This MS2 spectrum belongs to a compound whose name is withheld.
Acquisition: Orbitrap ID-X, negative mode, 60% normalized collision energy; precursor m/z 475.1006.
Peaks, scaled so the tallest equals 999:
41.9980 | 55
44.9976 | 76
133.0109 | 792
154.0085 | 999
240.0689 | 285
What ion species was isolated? [M+HCOO]-. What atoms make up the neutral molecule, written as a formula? C21H22N2O4S2. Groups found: amide; sulfonamide; benzene ring; morpholine; thiophene. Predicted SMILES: O=C(NCCc1ccc(S(=O)(=O)N2CCOCC2)cc1)c1cc2ccccc2s1.
